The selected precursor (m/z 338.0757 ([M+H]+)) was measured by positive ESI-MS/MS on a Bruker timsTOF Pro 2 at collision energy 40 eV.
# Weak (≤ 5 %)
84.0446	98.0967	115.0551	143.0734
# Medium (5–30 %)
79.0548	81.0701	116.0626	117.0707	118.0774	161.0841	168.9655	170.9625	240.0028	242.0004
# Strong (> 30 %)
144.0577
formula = C16H20BrNO2
smiles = O=C(NC1CCC(O)CC1)C1CC1c1cccc(Br)c1
